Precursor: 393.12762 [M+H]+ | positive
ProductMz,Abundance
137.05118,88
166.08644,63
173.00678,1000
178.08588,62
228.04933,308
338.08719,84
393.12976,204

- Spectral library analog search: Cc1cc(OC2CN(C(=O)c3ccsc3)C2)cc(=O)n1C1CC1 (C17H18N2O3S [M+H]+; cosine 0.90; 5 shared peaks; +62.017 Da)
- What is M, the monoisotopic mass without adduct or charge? 392.1206
- Formula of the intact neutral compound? C19H21FN2O4S
- Substructures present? sulfonamide; benzene ring; pyridine; aryl fluoride
- Structure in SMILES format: C1CC1n1c(C)cc(OC2CN(S(=O)(=O)c3ccc(F)c(C)c3)C2)cc1=O
- Instrument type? Orbitrap ID-X
- CE: 30% (normalized)
